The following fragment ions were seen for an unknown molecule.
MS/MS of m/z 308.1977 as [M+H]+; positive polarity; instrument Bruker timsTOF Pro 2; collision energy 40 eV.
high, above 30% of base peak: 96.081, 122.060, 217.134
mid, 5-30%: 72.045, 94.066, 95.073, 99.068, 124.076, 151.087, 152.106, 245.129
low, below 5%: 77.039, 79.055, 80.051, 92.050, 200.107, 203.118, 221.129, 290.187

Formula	C16H25N3O3
Smiles	COc1cccc(CN2CCCC(O)(CC(=O)N(C)C)C2)n1
